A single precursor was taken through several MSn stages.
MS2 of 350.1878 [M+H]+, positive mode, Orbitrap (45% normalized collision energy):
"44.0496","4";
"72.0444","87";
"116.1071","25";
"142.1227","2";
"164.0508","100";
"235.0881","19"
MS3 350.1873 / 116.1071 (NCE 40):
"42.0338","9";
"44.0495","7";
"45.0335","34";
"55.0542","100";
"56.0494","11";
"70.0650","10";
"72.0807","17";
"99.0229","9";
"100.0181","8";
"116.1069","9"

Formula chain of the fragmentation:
C18H25FN3O3+, minus C12H11FN2O2 gives C6H14NO+
Q: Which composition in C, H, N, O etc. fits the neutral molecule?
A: C18H24FN3O3
Q: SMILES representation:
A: CC1(C)CN(CCNC(=O)C2CC(=O)Nc3cc(F)ccc32)CCO1
